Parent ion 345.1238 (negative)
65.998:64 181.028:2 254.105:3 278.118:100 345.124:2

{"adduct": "[M-H]-", "formula": "C16H19ClN6O", "precursor_ion": "C16H18ClN6O-", "smiles": "N1(C(=O)CC#N)CCC(C)C(N(C)c2nc(Cl)nc3[nH]ccc23)C1", "instrument": "Orbitrap ID-X", "collision_energy": "30% (normalized)"}
